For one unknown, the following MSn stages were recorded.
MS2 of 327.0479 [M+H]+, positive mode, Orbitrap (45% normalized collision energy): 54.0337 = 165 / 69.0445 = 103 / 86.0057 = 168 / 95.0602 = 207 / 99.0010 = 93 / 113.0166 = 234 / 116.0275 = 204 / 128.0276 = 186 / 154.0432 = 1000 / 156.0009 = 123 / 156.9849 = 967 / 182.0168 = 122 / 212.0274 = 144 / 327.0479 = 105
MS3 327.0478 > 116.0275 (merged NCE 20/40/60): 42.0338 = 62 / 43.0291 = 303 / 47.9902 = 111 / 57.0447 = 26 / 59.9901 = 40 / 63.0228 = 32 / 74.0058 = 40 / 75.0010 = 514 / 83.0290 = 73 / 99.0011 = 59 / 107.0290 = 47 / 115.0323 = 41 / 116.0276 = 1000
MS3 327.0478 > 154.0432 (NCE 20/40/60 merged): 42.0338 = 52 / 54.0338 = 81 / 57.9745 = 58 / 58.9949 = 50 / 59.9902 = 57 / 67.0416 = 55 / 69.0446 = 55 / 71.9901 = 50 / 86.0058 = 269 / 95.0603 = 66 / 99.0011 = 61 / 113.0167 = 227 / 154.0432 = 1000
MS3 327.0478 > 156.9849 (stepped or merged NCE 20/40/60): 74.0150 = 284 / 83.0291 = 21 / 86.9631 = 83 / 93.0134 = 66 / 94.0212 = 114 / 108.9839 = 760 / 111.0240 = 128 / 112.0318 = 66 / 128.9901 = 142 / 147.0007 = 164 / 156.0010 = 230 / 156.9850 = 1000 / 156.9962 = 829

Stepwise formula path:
C13H13ClFN4OS+ -(C10H7ClFNO)-> C3H6N3S+
C13H13ClFN4OS+ -(C7H5ClFNO)-> C6H8N3S+
C13H13ClFN4OS+ -(C6H10N4S)-> C7H3ClFO+
1. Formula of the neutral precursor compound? C13H12ClFN4OS
2. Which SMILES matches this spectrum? Cc1nnc(N2CC(NC(=O)c3cc(F)cc(Cl)c3)C2)s1
